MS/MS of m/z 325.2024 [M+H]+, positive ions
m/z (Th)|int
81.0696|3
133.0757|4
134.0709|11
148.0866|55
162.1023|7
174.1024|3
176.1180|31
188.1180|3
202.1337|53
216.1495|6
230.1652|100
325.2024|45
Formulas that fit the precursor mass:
C19H24N4O (+0.3 ppm), C11H26ClFN8 (-0.5 ppm), C15H29FO6 (+0.9 ppm), C16H33FOS2 (-1.7 ppm), C18H28O5 (+4.5 ppm); 11 CHNOPSFCl formulas within 5 ppm
Which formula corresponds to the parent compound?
C19H24N4O
Identify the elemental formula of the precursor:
C19H25N4O+
Fragment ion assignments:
230.1652 C14H20N3+, 202.1337 C12H16N3+, 148.0866 C8H10N3+
2D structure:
c1cc(OCC2CCCN(c3cc(C4CCC4)ncn3)C2)ccn1
MS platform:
Orbitrap ID-X
Energy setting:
merged NCE 20/30/60
